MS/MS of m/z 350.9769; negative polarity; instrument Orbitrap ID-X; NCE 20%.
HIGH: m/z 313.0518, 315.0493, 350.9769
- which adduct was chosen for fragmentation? [M-H]-
- Deduce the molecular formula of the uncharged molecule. C15H10Cl2N2O2S
- Precursor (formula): C15H9Cl2N2O2S-
